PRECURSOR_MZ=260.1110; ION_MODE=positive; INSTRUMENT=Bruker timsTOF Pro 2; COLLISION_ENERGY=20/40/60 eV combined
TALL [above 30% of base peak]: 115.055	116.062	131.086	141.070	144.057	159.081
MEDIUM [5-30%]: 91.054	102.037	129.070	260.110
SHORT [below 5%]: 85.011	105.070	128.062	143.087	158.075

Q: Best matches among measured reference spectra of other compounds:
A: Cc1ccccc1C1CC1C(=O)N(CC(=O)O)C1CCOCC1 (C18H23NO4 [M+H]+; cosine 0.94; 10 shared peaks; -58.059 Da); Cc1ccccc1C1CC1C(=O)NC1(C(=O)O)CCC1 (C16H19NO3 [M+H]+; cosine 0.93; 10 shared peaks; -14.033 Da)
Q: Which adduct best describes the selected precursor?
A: [M+H-H2O]+
Q: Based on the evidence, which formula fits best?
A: C15H19NO2S
Q: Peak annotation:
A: 159.081 C11H11O+, 144.057 C10H8O+, 141.070 C11H9+, 131.086 C10H11+, 116.062 C9H8+, 115.055 C9H7+, 102.037 C4H8NS+, 91.054 C7H7+
Q: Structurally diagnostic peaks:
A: 91.054 = benzyl/tropylium
Q: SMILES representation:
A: Cc1ccccc1C1CC1C(=O)NC1CCS(=O)C1
